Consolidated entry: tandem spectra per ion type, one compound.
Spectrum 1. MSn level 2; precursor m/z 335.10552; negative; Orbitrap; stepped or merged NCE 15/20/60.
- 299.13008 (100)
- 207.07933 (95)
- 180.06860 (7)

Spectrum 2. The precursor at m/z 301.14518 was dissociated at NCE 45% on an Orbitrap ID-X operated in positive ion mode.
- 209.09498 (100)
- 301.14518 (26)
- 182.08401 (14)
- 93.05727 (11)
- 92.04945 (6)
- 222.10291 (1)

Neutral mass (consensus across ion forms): 300.1361 from 335.10552 as [M+Cl]-; 300.1379 from 301.14518 as [M+H]+
formula: C19H16N4
fragments: from the [M+Cl]- precursor, 299.13008 C19H15N4-; 207.07933 C13H9N3-
smiles: c1cncc(CNc2cccc(-c3nc4ccccc4[nH]3)c2)c1
